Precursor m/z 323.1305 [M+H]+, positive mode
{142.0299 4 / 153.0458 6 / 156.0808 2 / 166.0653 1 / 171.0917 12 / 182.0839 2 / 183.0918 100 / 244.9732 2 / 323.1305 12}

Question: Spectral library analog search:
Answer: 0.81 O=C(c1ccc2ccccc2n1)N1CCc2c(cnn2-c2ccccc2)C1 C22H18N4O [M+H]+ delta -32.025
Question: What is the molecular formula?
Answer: C18H15FN4O
Question: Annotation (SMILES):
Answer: O=C(c1ccc(F)cn1)N1CCc2c(cnn2-c2ccccc2)C1
Question: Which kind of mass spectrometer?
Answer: Orbitrap ID-X
Question: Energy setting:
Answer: 30% (normalized)
